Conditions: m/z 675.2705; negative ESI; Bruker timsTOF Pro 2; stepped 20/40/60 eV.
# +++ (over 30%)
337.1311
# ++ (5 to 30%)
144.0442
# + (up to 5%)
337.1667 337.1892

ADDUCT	[2M-H]-
FORMULA	C18H18N4O3
FRAGMENTS	337.1311 C18H17N4O3-; 144.0442 C9H6NO-
SMILES	O=C(Nc1cnn(CC2CCCO2)c1)c1cc(O)nc2ccccc12
